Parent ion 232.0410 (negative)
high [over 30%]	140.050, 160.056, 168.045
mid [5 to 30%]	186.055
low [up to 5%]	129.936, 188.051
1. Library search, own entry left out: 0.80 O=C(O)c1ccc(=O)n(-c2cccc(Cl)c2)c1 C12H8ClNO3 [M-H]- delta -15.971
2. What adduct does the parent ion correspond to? [M-H]-
3. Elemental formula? C12H8FNO3
4. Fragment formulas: 188.051 C11H7FNO-, 168.045 C11H6NO-, 160.056 C10H7FN-, 140.050 C10H6N-
5. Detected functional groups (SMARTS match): carboxylic acid; benzene ring; pyridine; aryl fluoride
6. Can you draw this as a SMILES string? O=C(O)c1ccc(=O)n(-c2ccccc2F)c1
7. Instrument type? Orbitrap ID-X
8. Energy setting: NCE 30%
